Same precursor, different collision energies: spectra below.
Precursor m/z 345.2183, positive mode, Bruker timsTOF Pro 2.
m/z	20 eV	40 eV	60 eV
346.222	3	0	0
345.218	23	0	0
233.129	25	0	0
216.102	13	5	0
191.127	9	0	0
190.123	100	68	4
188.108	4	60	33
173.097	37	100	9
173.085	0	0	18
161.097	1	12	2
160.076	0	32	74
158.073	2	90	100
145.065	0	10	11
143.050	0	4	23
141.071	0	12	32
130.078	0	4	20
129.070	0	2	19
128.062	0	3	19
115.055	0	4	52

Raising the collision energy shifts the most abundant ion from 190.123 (C12H16NO+) to 158.073 (C11H10O+).
1. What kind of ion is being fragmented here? [M+H]+
2. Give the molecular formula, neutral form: C20H28N2O3
3. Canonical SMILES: C12(CC1)CN(C(=O)NC1CCOC(CC)C1)Cc1ccc(OC)cc12
